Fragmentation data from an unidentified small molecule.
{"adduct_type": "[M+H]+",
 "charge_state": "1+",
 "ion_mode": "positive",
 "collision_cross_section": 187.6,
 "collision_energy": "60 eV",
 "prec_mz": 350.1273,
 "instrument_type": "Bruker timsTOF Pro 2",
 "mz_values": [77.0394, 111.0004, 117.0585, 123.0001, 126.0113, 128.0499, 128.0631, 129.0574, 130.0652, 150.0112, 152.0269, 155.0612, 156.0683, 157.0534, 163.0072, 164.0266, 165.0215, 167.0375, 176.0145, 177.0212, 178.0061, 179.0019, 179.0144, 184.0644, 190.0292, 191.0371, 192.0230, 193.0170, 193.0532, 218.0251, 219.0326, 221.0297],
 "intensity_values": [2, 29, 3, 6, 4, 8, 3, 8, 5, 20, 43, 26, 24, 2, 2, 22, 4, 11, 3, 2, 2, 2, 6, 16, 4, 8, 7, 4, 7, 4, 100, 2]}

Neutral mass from [M+H]+: 350.1273 - 1.0073 = 349.1200 Da.
Accurate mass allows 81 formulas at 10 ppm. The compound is C17H20ClN3O3 (+2.0 ppm, 9 rings plus double bonds).
Taking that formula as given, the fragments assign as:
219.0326 C11H8ClN2O+, loss of C6H13NO2
193.0532 C10H10ClN2+, loss of C7H11NO3
191.0371 C10H8ClN2+, loss of C7H13NO3
156.0683 C10H8N2+, loss of C7H13ClNO3
155.0612 C10H7N2+, loss of C7H14ClNO3
111.0004 C6H4Cl+, loss of C11H17N3O3
The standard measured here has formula C17H20ClN3O3 and structure Cc1c(C(=O)NC2(CO)CCOCC2)cnn1-c1cccc(Cl)c1.
